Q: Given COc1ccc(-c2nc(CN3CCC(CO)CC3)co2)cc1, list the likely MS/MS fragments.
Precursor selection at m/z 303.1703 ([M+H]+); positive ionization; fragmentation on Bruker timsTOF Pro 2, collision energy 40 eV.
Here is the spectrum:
#	M/Z	abundance
1	118.0420	79
2	133.0655	1000
3	160.0765	121
4	188.0710	45
CCS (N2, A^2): 176.8
